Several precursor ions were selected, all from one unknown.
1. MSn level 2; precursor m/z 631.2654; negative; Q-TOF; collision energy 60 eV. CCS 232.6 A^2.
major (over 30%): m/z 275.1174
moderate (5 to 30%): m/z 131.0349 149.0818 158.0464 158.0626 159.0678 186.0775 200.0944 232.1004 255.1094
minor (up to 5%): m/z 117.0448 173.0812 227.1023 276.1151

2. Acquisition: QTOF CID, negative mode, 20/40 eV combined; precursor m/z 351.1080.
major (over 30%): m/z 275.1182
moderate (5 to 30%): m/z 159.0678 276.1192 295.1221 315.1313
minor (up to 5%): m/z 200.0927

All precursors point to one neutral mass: 316.1363 from 631.2654 as [2M-H]-, 316.1386 from 351.1080 as [M+Cl]-.
formula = C11H15F3N8
fragments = from the [2M-H]- precursor, 275.1174 C11H12FN8-; 159.0678 C8H7N4-; 149.0818 C7H9N4-; 117.0448 C7H5N2-
smiles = FC(F)(F)Cn1nnnc1CN1CCCCC1c1nc[nH]n1
